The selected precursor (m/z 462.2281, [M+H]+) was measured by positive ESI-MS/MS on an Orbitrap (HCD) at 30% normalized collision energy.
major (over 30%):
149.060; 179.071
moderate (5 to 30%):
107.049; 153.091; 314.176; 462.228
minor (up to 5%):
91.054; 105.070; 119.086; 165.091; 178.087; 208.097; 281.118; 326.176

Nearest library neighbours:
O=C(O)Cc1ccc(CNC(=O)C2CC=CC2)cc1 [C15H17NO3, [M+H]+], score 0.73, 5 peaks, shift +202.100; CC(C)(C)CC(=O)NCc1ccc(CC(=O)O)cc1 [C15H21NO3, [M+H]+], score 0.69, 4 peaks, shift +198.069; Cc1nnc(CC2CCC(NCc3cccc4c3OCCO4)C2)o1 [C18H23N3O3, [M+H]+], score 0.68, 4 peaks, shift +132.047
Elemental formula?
C28H31NO5
Which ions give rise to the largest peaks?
326.176 C20H24NO3+; 314.176 C19H24NO3+; 281.118 C18H17O3+; 179.071 C10H11O3+; 153.091 C9H13O2+; 149.060 C9H9O2+; 107.049 C7H7O+
Substructure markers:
91.054 = benzyl/tropylium
Unsaturation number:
14
Can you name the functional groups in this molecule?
carboxylic acid, amide, methoxy, benzene ring
Proposed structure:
COc1cc(C(=O)N(CCCc2ccccc2)Cc2ccc(CC(=O)O)cc2)cc(OC)c1C
